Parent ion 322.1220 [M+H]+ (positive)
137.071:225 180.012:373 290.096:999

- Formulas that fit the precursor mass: C15H19N3O3S (0.0 ppm), C10H22F2NO6P (-1.7 ppm), C15H17ClFN5 (-2.9 ppm), C9H22Cl2FN5O2 (+3.9 ppm); 26 CHNOPSFCl formulas within 5 ppm
- What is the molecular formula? C15H19N3O3S
- What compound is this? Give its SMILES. c1(C)nn(C)c(C)c1C(=O)Nc1sc(C)c(C)c1C(=O)OC
- Instrument: Orbitrap ID-X
- Energy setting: NCE 30
